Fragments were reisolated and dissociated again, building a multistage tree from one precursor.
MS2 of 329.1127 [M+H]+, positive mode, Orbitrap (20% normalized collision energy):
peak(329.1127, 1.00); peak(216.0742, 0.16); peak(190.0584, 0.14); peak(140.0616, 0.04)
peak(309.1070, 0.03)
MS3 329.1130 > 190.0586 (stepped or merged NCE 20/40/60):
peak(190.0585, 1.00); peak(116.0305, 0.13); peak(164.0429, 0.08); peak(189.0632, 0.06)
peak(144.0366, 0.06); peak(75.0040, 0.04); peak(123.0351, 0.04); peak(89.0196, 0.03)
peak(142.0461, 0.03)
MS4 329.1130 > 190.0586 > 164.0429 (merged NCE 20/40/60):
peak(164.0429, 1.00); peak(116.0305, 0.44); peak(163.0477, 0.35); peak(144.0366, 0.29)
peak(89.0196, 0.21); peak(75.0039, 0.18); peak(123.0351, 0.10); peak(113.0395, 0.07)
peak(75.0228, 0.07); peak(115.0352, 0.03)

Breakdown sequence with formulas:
C13H13F4N6+ -(C6H6FN3)-> C7H7F3N3+ -(C2H2)-> C5H5F3N3+
1. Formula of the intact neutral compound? C13H12F4N6
2. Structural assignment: c1(C(F)(F)F)ccc(N2CCN(c3ncncc3F)CC2)nn1
